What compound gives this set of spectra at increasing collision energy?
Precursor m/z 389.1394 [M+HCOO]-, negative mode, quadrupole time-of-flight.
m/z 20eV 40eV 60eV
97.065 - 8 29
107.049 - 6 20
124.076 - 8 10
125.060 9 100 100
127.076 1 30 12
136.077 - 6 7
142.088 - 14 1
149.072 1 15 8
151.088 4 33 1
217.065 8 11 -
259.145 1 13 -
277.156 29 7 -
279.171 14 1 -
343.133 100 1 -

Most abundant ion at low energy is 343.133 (C15H23N2O5S-); at high energy it is 125.060 (C7H9O2-).
Formula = C15H24N2O5S
Smiles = CNC(=O)C1CCS(=O)(=O)C12CN(C(=O)C1(O)CC(C)(C)C1)C2
